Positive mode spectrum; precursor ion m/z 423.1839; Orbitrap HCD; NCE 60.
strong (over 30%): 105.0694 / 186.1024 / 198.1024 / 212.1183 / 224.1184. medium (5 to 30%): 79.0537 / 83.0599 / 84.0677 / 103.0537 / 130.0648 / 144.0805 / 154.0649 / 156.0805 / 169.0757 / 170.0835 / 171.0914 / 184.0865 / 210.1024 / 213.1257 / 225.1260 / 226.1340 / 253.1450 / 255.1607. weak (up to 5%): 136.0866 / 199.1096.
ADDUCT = [M+H]+
FORMULA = C23H26N4O2S
SMILES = O=S(=O)(CCc1ccccc1)N1CCN(c2ccc(-c3ccccc3C)nn2)CC1
